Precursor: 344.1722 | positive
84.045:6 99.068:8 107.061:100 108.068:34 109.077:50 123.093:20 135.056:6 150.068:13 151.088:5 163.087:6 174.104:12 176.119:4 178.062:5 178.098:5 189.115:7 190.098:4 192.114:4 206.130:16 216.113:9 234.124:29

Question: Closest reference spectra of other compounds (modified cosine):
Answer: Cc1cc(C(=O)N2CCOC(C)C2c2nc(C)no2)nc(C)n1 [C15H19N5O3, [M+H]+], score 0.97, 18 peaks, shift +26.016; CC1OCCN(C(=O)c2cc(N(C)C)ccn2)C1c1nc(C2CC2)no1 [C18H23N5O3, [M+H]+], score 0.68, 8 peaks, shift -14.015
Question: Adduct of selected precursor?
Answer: [M+H]+
Question: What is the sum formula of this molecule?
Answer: C17H21N5O3
Question: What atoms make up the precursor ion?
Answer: C17H22N5O3+
Question: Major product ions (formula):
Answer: 234.124 C12H16N3O2+; 206.130 C11H16N3O+; 123.093 C7H11N2+; 109.077 C6H9N2+; 107.061 C6H7N2+
Question: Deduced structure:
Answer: Cc1cc(C(=O)N2CCOC(C)C2c2nc(C3CC3)no2)nc(C)n1
Question: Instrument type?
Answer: Bruker timsTOF Pro 2
Question: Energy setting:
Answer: 40 eV
Question: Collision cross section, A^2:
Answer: 179.3
